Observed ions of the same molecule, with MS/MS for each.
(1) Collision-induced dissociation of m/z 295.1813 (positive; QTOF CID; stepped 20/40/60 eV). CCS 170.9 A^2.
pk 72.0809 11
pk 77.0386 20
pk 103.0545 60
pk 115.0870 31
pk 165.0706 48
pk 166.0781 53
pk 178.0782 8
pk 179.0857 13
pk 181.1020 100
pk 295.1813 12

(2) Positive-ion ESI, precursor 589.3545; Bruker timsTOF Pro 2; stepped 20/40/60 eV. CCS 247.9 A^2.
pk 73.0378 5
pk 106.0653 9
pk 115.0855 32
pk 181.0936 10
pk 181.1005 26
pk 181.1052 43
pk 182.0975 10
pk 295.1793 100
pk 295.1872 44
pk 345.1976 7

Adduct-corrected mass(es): 294.1740 from 295.1813 as [M+H]+; 294.1736 from 589.3545 as [2M+H]+.
Formula	C19H22N2O
Fragments	from the [2M+H]+ precursor, 295.1793 C19H23N2O+, 181.1005 C14H13+, 115.0855 C5H11N2O+, 106.0653 C7H8N+, 73.0378 C2H5N2O+
Smiles	O=C(NCC1CC1)NC(Cc1ccccc1)c1ccccc1
Name	3-(cyclopropylmethyl)-1-(1,2-diphenylethyl)urea
